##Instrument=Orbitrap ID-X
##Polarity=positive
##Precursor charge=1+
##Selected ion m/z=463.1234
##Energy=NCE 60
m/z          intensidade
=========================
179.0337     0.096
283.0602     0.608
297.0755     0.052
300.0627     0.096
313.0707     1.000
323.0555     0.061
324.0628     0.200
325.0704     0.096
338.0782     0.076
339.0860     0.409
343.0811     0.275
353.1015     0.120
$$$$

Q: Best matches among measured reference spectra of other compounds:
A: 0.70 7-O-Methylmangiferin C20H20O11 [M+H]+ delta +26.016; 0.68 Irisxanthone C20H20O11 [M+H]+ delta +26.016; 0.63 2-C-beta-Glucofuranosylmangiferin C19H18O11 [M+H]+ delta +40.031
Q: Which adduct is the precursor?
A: [M+H]+
Q: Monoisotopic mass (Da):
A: 462.1162
Q: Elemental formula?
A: C22H22O11
Q: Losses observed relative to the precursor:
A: C6H12O6 (a hexose) to 283.0602
Q: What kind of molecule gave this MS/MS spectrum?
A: Phenylpropanoids and polyketides > Flavonoids
Q: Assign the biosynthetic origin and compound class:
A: Shikimates and Phenylpropanoids; Flavonoids
Q: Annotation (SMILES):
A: COc1cc2oc(-c3ccc(O)c(O)c3)cc(=O)c2c(O)c1C1OC(CO)C(O)C(O)C1O
Q: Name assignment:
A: Swertiajaponin
Q: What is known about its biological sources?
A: Swertia japonica, Swertia leducii and 5 more
